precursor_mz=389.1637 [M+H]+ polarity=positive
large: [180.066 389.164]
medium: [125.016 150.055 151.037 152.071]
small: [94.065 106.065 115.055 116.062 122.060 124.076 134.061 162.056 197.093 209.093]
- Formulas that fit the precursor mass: C21H25ClN2O3 (+2.7 ppm), C12H21FN10O2S (+2.7 ppm), C15H26F2O9 (+5.0 ppm), C15H25F4N2O3P (+6.5 ppm), C14H30ClN2O6P (+8.8 ppm); 113 CHNOPSFCl formulas within 10 ppm
- Which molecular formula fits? C21H25ClN2O3
- formula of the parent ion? C21H26ClN2O3+
- Which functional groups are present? amide; benzene ring; aryl chloride
- Resolved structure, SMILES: O=C(c1coc(C2CCOCC2)n1)N1CCCCCC1c1ccc(Cl)cc1
- So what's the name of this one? 2-(4-chlorophenyl)-1-[2-(oxan-4-yl)-1,3-oxazole-4-carbonyl]azepane
- MS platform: Bruker timsTOF Pro 2
- Which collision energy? stepped 20/40/60 eV
- Collision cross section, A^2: 198.3
